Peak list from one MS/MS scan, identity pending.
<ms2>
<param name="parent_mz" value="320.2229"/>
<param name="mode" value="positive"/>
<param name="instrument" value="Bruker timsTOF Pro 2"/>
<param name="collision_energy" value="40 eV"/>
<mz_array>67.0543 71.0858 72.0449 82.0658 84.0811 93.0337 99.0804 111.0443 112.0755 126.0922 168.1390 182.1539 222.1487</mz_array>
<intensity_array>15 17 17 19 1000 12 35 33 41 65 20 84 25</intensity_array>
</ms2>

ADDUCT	[M+H]+
FORMULA	C19H29NO3
SMILES	CCOc1ccccc1OC1CCN(C(=O)CC(C)(C)C)CC1
